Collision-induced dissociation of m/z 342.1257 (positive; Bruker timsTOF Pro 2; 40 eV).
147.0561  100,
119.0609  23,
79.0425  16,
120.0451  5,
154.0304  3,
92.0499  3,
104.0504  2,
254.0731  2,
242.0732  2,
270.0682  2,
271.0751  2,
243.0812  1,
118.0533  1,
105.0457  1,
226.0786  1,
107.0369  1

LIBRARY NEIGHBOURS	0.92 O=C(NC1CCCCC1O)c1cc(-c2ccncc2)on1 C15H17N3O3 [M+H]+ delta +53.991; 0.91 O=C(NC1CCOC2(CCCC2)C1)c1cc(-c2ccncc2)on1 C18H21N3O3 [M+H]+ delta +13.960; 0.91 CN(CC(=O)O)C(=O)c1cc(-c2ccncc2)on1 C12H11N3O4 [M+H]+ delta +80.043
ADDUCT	[M+H]+
CANDIDATE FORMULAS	C13H19F4N3OS (-0.2 ppm), C12H24ClN3O4S (+2.4 ppm), C18H16FN3O3 (+2.5 ppm), C14H15N9S (+3.8 ppm), C11H21FN3O6P (+9.4 ppm); 64 CHNOPSFCl formulas within 10 ppm
FORMULA	C18H16FN3O3
SMILES	c1cc(F)cc(OCCC)c1NC(=O)c1cc(-c2ccncc2)on1
